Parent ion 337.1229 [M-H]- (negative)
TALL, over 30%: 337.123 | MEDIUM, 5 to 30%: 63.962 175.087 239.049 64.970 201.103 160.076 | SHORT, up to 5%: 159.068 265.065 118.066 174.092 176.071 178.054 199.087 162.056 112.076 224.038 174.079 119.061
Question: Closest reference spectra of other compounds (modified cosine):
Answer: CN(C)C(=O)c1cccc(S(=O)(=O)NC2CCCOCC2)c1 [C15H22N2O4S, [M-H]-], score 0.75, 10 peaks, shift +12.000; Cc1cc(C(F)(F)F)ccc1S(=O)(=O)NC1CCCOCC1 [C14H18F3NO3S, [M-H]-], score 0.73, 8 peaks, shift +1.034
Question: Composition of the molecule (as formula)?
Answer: C16H22N2O4S
Question: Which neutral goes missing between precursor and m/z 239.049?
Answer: C6H10O
Question: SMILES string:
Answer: O=C1CCCc2cc(S(=O)(=O)NC3CCC(O)CC3)ccc2N1
Question: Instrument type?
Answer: Orbitrap ID-X
Question: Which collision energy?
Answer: merged NCE 20/60
